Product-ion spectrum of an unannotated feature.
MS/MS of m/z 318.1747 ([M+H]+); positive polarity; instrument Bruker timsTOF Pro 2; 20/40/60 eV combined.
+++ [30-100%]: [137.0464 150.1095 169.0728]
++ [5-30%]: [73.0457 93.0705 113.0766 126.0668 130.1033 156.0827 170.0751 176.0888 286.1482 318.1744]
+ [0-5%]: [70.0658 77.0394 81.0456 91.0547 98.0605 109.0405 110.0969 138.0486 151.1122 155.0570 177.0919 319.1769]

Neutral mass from [M+H]+: 318.1747 - 1.0073 = 317.1674 Da.
Candidate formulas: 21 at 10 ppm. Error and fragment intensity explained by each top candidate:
C13H21F2N5O2 +3.4 ppm, 90%
C16H20FN5O +7.0 ppm, 37%
C12H23N5O5 -7.9 ppm, 50%
m/z 130.1033 unexplained by C12H23N5O5; explained by C13H21F2N5O2 as C7H13FN+.
Final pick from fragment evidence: C13H21F2N5O2, at +3.4 ppm, RDBE 5.
Reading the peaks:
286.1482 C12H18F2N5O+, loss of methanol (CH4O)
176.0888 C8H12F2NO+, loss of C5H10N4O
169.0728 C6H9N4O2+, loss of C7H13F2N
150.1095 C7H14F2N+, loss of C6H8N4O2
130.1033 C7H13FN+, loss of C6H9FN4O2
113.0766 C7H10F+, loss of C6H12FN5O2
73.0457 C4H6F+, loss of C9H16FN5O2
Fragment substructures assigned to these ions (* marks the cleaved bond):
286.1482 *Cc1nnc(CNC(=O)N2CC(C)C(F)(F)C(C)C2)[nH]1
176.0888 *C(=O)N1CC(C)C(F)(F)C(C)C1
169.0728 *C(=O)NCc1nnc(COC)[nH]1
150.1095 *N1CC(C)C(F)(F)C(C)C1
Pretty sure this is COCc1nnc(CNC(=O)N2CC(C)C(F)(F)C(C)C2)[nH]1 - formula checks out as C13H21F2N5O2.
FYI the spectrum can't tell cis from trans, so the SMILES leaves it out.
